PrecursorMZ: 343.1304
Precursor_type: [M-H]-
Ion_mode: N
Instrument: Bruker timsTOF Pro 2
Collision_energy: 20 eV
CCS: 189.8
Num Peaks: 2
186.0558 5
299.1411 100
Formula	C18H20N2O5
Neutral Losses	CO2 (carbon dioxide) to 299.1411
Smiles	CCC(C)(C)NC(=O)c1ccc(NC(=O)c2ccc(C(=O)O)o2)cc1
